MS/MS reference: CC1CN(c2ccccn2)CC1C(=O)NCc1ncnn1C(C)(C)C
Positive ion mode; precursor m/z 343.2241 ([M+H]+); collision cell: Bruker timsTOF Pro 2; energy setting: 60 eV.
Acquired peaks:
[171.0920, 100 | 161.1077, 54 | 189.1024, 52 | 107.0608, 43 | 78.0343, 41 | 144.0811, 31 | 146.0840, 30 | 145.0775, 25 | 156.0686, 24 | 119.0609, 21 | 174.0790, 18 | 159.0920, 15 | 130.0655, 14 | 95.0494, 12 | 121.0401, 12 | 95.0607, 10]
CCS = 182.2
